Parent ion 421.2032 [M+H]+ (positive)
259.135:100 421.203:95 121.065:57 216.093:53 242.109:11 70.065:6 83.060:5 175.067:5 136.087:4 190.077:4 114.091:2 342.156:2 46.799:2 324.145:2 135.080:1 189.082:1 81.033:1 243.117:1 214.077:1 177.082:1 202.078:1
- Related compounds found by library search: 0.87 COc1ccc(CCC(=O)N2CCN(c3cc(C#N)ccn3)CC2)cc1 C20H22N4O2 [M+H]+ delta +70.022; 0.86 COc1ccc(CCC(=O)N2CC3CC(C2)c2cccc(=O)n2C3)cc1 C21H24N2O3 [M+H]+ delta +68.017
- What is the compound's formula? C24H25FN4O2
- Key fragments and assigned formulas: 259.135 C14H16FN4+, 242.109 C14H13FN3+, 216.093 C12H11FN3+, 175.067 C10H8FN2+, 136.087 C7H10N3+, 121.065 C8H9O+, 83.060 C4H7N2+, 70.065 C4H8N+
- Any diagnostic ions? 121.065 = methoxybenzyl
- Resolved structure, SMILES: COc1ccc(CCC(=O)N2CCN(c3ccc(-c4ccc(F)cc4)nn3)CC2)cc1
- Which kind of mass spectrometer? Orbitrap ID-X
- Energy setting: merged NCE 20/30/45/60
